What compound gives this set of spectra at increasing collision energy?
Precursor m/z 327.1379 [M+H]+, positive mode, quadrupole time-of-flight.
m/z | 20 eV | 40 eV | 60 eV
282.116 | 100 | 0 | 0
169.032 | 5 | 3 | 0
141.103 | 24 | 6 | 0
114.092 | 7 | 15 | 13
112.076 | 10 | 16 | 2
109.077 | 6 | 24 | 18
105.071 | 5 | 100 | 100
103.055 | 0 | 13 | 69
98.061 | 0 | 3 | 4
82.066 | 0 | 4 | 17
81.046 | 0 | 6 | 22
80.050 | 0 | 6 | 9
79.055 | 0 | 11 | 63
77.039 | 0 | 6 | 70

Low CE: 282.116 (C14H20NO3S+) most intense. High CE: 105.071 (C8H9+) most intense.
{"fragments": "282.116 C14H20NO3S+, 141.103 C7H13N2O+, 114.092 C6H12NO+, 112.076 C6H10NO+, 109.077 C6H9N2+, 105.071 C8H9+, 103.055 C8H7+, 82.066 C5H8N+", "formula": "C15H22N2O4S", "smiles": "O=S(=O)(c1ccccc1CC)N1CCCC1(COC)C(N)=O"}
